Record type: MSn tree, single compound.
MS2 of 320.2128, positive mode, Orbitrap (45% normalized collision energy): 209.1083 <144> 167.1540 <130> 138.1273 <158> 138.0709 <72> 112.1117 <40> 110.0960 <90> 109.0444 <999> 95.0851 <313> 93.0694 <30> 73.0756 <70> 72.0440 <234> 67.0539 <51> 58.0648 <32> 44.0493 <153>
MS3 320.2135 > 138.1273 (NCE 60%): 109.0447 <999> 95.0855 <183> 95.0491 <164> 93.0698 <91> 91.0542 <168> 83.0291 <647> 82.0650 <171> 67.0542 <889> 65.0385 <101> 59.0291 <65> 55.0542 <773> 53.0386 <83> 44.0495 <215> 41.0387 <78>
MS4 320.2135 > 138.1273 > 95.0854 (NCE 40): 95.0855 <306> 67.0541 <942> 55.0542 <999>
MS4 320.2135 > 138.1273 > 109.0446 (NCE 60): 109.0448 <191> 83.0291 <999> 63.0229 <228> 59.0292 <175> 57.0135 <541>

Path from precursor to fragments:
C18H27FN3O+ -(C9H11FN2O)-> C9H16N+ -(C2H5N)-> C7H11+
{"adduct": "[M+H]+", "formula": "C18H26FN3O", "smiles": "C1CCCCC12CNCCN2CC(=O)NCc1ccc(F)cc1"}
